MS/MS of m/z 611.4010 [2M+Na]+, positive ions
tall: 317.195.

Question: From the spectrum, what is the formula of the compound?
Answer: C15H26N4O2
Question: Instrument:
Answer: Bruker timsTOF Pro 2
Question: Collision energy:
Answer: 20 eV
Question: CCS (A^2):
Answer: 253.1
